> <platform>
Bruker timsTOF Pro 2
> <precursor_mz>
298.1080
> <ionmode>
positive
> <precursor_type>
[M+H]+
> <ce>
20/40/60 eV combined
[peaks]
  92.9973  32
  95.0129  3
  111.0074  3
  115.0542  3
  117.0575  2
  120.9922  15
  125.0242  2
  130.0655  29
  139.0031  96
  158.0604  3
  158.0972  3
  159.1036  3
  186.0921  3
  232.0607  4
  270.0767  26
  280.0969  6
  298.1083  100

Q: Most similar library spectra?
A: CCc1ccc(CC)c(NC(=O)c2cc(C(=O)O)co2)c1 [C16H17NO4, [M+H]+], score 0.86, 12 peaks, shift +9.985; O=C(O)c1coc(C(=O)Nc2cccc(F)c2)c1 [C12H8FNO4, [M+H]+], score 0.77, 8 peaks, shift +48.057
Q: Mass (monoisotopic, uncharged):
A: 297.1001
Q: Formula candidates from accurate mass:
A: C17H15NO4 (+2.1 ppm), C9H16F5NO4 (+2.6 ppm), C18H16FNS (+6.6 ppm), C12H21F2NOS2 (-8.5 ppm); 37 CHNOPSFCl formulas within 10 ppm
Q: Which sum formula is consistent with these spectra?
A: C17H15NO4
Q: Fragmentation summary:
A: 280.0969 C17H14NO3+; 270.0767 C15H12NO4+; 232.0607 C12H10NO4+; 158.0972 C11H12N+; 139.0031 C6H3O4+; 130.0655 C9H8N+; 120.9922 C6HO3+; 92.9973 C5HO2+
Q: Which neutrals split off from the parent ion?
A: H2O (water) to 280.0969; C2H4 (ethylene) to 270.0767
Q: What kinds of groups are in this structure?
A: carboxylic acid, amide, benzene ring, furan
Q: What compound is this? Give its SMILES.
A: O=C(O)c1coc(C(=O)N2CC3(CCC3)c3ccccc32)c1
